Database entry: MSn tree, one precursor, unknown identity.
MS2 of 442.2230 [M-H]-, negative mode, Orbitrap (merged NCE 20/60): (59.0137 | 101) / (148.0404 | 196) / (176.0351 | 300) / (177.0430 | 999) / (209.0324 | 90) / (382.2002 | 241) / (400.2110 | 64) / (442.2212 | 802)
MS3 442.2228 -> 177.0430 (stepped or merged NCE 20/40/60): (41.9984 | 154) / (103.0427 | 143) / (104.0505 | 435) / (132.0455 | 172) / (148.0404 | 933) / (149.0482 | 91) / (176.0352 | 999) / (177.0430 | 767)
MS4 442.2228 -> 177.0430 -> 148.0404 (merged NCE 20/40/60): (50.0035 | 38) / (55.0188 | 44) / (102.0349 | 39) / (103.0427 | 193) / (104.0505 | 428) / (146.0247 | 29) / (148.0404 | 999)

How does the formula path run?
C25H32NO6- -(C16H25O3)-> C9H7NO3- -(CHO)-> C8H6NO2-
Question: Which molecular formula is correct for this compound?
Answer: C25H33NO6
Question: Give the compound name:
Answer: Stachyin A
Question: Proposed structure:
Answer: C12(C)CC(OC(C)=O)C(O)C(C)(C)C1CCC(C)C21Cc2c(O)cc3c(c2O1)CNC3=O
